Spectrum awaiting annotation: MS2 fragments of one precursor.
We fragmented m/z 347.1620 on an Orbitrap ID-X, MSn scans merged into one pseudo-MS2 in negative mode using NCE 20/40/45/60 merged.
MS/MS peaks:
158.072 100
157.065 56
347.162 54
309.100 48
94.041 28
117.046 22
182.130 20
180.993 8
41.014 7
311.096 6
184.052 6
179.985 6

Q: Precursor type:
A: [M-H]-
Q: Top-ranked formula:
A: C19H20N6O
Q: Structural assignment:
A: O=C(Nc1ccc(-c2cnc[nH]2)cc1)C1CCN(c2cnccn2)CC1
